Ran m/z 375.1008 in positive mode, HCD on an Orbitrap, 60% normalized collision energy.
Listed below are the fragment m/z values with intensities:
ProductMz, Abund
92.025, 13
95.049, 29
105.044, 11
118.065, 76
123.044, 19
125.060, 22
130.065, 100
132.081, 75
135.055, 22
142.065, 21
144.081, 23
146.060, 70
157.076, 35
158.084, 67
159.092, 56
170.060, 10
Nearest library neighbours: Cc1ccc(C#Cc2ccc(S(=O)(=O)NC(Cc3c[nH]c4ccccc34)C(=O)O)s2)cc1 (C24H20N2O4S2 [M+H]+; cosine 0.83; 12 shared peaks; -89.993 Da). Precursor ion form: [M+H]+. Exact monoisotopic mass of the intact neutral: 374.0936. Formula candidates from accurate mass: C18H18N2O5S (-0.3 ppm), C12H16F5N4O2P (+1.1 ppm), C18H24ClFOS2 (-1.6 ppm), C11H20F5O6P (+4.7 ppm); 78 CHNOPSFCl formulas within 5 ppm. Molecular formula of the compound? C18H18N2O5S. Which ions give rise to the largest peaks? 159.092 C10H11N2+, 158.084 C10H10N2+, 132.081 C9H10N+, 130.065 C9H8N+, 118.065 C8H8N+. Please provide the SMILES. c1ccc2[nH]cc(CC(NS(=O)(=O)c3ccc(OC)cc3)C(=O)O)c2c1.
